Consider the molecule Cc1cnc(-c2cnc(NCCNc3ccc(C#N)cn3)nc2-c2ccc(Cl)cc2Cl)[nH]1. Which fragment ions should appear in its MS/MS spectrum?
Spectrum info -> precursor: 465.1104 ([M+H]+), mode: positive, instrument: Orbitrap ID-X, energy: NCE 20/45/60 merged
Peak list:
strong (>30%): 146.0712
medium (5-30%): 119.0602 269.0593 283.0751 284.0706 310.0864 320.0474 465.1106
weak (<5%): 116.0493 120.0555 121.0395 144.0556 227.1183 242.0484 257.0593
